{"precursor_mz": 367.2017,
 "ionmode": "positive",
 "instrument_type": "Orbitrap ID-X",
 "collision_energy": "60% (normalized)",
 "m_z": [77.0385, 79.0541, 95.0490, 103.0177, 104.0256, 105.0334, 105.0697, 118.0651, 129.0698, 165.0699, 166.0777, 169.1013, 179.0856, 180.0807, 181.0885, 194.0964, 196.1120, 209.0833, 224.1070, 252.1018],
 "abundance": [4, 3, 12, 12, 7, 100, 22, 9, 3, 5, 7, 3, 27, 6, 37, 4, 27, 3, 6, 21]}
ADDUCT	[M+H]+
FORMULA	C22H26N2O3
GROUPS	amide, methoxy, benzene ring, pyrrolidine
NAME	4-[3-(methoxymethyl)pyrrolidine-1-carbonyl]-N-[(3-methylphenyl)methyl]benzamide
SMILES	COCC1CCN(C(=O)c2ccc(C(=O)NCc3cccc(C)c3)cc2)C1
